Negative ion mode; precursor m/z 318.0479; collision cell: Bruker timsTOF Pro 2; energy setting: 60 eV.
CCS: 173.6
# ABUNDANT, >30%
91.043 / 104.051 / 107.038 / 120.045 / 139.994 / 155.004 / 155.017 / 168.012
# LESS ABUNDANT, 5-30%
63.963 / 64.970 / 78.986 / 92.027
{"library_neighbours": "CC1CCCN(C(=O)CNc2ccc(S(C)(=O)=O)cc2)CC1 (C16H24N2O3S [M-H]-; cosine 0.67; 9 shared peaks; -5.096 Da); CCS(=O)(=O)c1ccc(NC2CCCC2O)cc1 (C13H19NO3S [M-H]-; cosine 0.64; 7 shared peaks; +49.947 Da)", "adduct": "[M-H]-", "neutral_mass": "319.0548", "candidate_formulas": "C12H17NO5S2 (+1.1 ppm), C9H18FNO6S2 (-2.4 ppm), C12H12ClF6N (-3.4 ppm), C16H12F2NO2P (-6.9 ppm), C12H14FNO6S (+8.1 ppm); 72 CHNOPSFCl formulas within 10 ppm", "formula": "C12H17NO5S2", "fragments": "168.012 C7H6NO2S-, 155.017 C7H7O2S-, 139.994 C6H4O2S-, 78.986 CH3O2S-, 64.970 HO2S-, 63.963 O2S-", "smiles": "CS(=O)(=O)c1ccc(S(=O)(=O)NCC2CCCO2)cc1"}
